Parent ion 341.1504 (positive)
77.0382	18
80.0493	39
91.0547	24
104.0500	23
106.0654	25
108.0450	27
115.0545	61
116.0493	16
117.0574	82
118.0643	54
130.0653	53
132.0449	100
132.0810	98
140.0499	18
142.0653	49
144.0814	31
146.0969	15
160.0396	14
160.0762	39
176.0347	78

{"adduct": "[M+H]+", "formula": "C19H20N2O4", "fragments": "160.0762 C10H10NO+; 142.0653 C10H8N+; 132.0810 C9H10N+; 132.0449 C8H6NO+; 130.0653 C9H8N+; 118.0643 C8H8N+; 117.0574 C8H7N+; 115.0545 C9H7+", "diagnostic_ions": "91.0547 = benzyl/tropylium", "smiles": "CCOC(=O)c1ccc2c(c1)CCCN2C(=O)c1cc(C2CC2)no1", "name": "ethyl 1-(3-cyclopropyl-1,2-oxazole-5-carbonyl)-1,2,3,4-tetrahydroquinoline-6-carboxylate", "instrument": "Bruker timsTOF Pro 2", "collision_energy": "60 eV", "ccs": "185.3"}
